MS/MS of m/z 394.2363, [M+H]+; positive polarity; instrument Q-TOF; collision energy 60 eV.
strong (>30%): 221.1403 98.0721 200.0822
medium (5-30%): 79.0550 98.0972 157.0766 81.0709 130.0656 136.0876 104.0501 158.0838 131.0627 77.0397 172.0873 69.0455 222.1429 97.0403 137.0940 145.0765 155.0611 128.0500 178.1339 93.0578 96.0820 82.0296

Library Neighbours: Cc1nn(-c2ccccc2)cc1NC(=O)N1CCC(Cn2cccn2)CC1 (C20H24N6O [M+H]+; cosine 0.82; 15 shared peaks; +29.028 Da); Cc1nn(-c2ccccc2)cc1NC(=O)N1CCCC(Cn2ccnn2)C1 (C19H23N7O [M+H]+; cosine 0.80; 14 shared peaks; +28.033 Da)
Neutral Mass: 393.2277
Formula: C21H27N7O
Smiles: N(C(=O)N1CCCC(Cn2nc(C)nc2C)C1)c1cn(-c2ccccc2)nc1C
